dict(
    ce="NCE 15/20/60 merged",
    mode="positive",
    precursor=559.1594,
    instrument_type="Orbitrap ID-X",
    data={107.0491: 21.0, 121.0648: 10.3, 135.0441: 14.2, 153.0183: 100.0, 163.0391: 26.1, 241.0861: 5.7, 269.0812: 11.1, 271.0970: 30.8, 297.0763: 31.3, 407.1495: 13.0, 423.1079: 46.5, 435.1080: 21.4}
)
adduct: [M+H]+
neutral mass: 558.1526
precursor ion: C31H27O10+
diagnostic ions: 107.0491 = hydroxybenzyl
formula: C31H26O10
groups: ketone, phenol, alcohol, methoxy, benzene ring
smiles: COc1ccc(C2Oc3cc(O)cc(O)c3C(=O)C2c2c(O)cc3c(c2O)CC(O)C(c2ccc(O)cc2)O3)cc1
